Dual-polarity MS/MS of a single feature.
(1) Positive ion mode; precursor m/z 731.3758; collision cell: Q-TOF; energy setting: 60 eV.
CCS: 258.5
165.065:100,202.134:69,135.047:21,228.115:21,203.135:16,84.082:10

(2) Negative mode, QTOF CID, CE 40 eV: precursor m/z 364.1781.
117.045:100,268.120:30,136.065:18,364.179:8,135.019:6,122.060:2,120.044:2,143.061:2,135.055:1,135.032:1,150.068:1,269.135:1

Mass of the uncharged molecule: 365.1843 from 731.3758 as [2M+H]+, 365.1854 from 364.1781 as [M-H]-.
formula: C20H23N5O2
fragments: from the [2M+H]+ precursor, 202.134 C12H16N3+, 165.065 C8H9N2O2+, 84.082 C5H10N+
smiles: O=C(Nc1noc2c1CCCC2)N1CCC(n2ncc3ccccc32)CC1
